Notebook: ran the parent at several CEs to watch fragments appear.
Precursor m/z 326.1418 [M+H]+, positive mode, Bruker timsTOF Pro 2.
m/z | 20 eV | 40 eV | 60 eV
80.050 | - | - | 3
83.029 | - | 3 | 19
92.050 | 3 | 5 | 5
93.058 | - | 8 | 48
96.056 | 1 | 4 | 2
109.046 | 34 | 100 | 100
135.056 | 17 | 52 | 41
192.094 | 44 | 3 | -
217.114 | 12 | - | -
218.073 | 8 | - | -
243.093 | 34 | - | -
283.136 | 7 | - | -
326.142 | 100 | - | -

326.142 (C17H17FN5O+) dominates at low energy and 109.046 (C7H6F+) at high energy.
{"fragments": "192.094 C10H11FN3+; 135.056 C7H7N2O+; 109.046 C7H6F+", "formula": "C17H16FN5O", "smiles": "O=C(NCc1cccnc1)Nc1ccnn1Cc1ccccc1F"}
